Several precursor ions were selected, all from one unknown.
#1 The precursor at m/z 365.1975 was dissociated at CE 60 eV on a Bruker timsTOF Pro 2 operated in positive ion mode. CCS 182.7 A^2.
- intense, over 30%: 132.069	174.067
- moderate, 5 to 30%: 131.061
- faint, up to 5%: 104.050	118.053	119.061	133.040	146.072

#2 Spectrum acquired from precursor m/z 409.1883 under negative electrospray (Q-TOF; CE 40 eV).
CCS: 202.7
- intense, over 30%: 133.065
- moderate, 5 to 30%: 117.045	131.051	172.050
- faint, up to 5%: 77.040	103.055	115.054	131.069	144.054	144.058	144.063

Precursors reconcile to 364.1902 from 365.1975 as [M+H]+, 364.1901 from 409.1883 as [M+HCOO]-.
1. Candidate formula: C21H24N4O2
2. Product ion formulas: from the [M+H]+ precursor, 174.067 C9H8N3O+, 132.069 C8H8N2+, 131.061 C8H7N2+
3. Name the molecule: N-({imidazo[1,2-a]pyridin-7-yl}methyl)-2-(2-phenylethyl)morpholine-4-carboxamide
4. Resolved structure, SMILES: O=C(NCc1ccn2ccnc2c1)N1CCOC(CCc2ccccc2)C1
